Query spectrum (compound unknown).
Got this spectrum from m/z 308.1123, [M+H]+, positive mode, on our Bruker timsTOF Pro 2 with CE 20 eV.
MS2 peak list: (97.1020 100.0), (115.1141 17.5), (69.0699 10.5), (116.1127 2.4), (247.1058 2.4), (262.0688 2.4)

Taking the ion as [M+H]+, the neutral mass is 308.1123 - 1.0073 = 307.1050 Da.
Accurate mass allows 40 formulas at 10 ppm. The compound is C13H19F2NO3S (-1.1 ppm, 4 rings plus double bonds).
Peak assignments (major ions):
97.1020 C7H13+, loss of C6H7F2NO3S
69.0699 C5H9+, loss of C8H11F2NO3S
Structural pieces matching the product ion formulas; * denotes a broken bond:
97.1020 *CCC(*)C(C)(C)C
69.0699 *C(*)C(C)(C)C
The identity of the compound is CC(C)(C)C(CCO)NS(=O)(=O)c1ccc(F)c(F)c1, formula C13H19F2NO3S.
Exact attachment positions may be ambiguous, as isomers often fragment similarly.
